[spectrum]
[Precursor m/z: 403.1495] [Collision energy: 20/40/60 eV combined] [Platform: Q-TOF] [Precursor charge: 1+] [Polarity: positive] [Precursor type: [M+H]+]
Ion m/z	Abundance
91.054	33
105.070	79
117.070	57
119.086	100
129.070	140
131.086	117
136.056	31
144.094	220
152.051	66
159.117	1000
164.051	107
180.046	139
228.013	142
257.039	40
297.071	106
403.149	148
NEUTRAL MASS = 402.1413
PRECURSOR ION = C21H24FN2O3S+
FRAGMENTS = 228.013 C9H7FNO3S+, 159.117 C12H15+, 144.094 C11H12+, 131.086 C10H11+, 129.070 C10H9+
DIAGNOSTIC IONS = 91.054 = benzyl/tropylium
FORMULA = C21H23FN2O3S
RDBE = 11
GROUPS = lactam; sulfonamide; benzene ring; pyrrolidine; aryl fluoride
SMILES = O=S(=O)(c1cc2c(cc1F)NC(=O)CC2)N1CCCC1c1cccc(C)c1C
